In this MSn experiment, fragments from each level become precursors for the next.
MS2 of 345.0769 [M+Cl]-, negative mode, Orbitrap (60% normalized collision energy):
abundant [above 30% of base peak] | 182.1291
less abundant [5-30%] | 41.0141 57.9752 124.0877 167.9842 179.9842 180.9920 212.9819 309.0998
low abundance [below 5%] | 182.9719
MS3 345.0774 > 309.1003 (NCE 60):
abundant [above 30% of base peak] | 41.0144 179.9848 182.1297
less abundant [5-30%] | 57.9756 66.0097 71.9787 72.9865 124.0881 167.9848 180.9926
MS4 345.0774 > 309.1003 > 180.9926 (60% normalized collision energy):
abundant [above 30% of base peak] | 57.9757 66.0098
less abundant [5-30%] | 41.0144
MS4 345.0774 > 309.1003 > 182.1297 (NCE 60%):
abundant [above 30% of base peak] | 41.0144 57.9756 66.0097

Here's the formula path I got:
C11H17ClF3N4OS- -(ClH)-> C11H16F3N4OS-
Formula	C11H17F3N4OS
Smiles	CC1(C)CN(CCNc2nc(C(F)(F)F)ns2)CCO1
